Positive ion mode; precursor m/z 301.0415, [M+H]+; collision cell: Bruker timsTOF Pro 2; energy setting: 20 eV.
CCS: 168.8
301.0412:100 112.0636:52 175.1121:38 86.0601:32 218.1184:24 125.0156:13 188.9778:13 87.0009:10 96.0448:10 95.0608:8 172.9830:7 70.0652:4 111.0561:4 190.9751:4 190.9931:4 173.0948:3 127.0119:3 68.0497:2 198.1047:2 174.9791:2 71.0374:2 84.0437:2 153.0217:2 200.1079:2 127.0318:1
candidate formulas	C12H13ClN2O3S (+2.3 ppm), C13H11F2O4P (-6.9 ppm), C11H10F2N4S2 (+9.1 ppm); 70 CHNOPSFCl formulas within 10 ppm
formula	C12H13ClN2O3S
fragments	188.9778 C7H6ClO2S+; 172.9830 C7H6ClOS+; 125.0156 C7H6Cl+; 112.0636 C5H8N2O+; 111.0561 C5H7N2O+; 96.0448 C5H6NO+; 95.0608 C5H7N2+; 70.0652 C4H8N+
groups	sulfonamide; benzene ring; aryl chloride
smiles	Cc1ccc(S(=O)(=O)Nc2onc(C)c2C)cc1Cl
